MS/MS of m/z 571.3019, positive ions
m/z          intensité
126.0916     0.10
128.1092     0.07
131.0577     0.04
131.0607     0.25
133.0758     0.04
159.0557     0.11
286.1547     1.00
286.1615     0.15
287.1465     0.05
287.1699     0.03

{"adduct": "[2M+H]+", "formula": "C16H19N3O2", "rdbe": "9", "smiles": "O=C(Cc1c[nH]c2ncccc12)N1CCOC2CCCC21", "instrument": "Bruker timsTOF Pro 2", "collision_energy": "60 eV", "ccs": "242.5"}
